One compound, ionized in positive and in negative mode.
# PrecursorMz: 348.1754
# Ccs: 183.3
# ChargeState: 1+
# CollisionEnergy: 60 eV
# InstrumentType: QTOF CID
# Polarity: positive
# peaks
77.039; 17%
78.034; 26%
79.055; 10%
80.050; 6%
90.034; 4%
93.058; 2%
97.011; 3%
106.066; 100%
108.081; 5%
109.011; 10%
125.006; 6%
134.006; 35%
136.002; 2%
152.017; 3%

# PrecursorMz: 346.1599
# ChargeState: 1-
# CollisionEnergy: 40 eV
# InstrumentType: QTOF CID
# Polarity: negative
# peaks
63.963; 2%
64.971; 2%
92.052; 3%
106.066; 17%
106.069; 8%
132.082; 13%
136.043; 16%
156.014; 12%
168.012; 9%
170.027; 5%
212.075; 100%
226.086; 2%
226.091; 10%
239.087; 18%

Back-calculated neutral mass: 347.1681 from 348.1754 as [M+H]+; 347.1672 from 346.1599 as [M-H]-.
{"formula": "C18H25N3O2S", "fragments": "from the [M-H]- precursor, 239.087 C11H15N2O2S-, 212.075 C10H14NO2S-, 136.043 C4H10NO2S-, 132.082 C9H10N-, 106.066 C7H8N-", "smiles": "c1ccncc1C(C)NCc1ccccc1S(=O)(=O)NC(C)(C)C"}
